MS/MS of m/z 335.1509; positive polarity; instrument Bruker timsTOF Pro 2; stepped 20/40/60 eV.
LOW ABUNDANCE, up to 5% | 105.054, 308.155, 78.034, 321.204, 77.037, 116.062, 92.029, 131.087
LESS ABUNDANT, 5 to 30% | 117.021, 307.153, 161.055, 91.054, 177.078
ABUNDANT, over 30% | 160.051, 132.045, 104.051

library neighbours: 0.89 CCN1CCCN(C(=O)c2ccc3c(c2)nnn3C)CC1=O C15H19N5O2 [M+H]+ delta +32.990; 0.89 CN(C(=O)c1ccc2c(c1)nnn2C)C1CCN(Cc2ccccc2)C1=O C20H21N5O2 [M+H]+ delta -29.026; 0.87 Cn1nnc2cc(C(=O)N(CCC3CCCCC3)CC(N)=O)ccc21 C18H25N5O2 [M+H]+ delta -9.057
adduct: [M+H-H2O]+
candidate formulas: C19H20N4O3 (+1.8 ppm), C19H23ClF2N2 (+6.8 ppm), C10H23F3N4O6 (-7.9 ppm); 58 CHNOPSFCl formulas within 10 ppm
formula: C19H20N4O3
fragments: 177.078 C8H9N4O+, 160.051 C8H6N3O+, 132.045 C8H6NO+, 91.054 C7H7+
name: 2-{[(1-methyl-1H-1,2,3-benzotriazol-5-yl)formamido]methyl}-2-phenylbutanoic acid
smiles: CCC(CNC(=O)c1ccc2c(c1)nnn2C)(C(=O)O)c1ccccc1
